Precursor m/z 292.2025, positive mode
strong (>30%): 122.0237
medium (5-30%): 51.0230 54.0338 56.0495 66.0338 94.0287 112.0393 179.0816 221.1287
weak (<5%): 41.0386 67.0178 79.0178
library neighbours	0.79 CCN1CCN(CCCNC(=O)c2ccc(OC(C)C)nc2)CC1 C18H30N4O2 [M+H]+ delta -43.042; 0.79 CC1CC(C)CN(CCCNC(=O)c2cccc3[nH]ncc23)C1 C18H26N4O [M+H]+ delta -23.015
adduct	[M+H]+
candidate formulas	C16H25N3O2 (+1.9 ppm), C14H30NO3P (-3.8 ppm), C15H30ClNO2 (-4.4 ppm); 6 CHNOPSFCl formulas within 5 ppm
formula	C16H25N3O2
precursor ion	C16H26N3O2+
groups	amide, tertiary amine, pyridine
smiles	CN(C(C)CNC(=O)c1ccc(OC(C)C)nc1)C1CC1
instrument	Orbitrap ID-X, MSn scans merged into one pseudo-MS2
collision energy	NCE 20/30/40/60 merged
